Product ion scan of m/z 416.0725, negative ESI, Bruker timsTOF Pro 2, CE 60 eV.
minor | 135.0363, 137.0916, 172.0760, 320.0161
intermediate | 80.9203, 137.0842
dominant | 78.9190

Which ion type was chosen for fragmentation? [M-H]-
Anyone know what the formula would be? C18H20BrN5O2
Which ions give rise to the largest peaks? 172.0760 C11H10NO-; 137.0842 C6H9N4-; 78.9190 Br-
Can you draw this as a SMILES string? O=C(Nc1nnc2n1CCCC2)C1CCCN1C(=O)c1ccc(Br)cc1
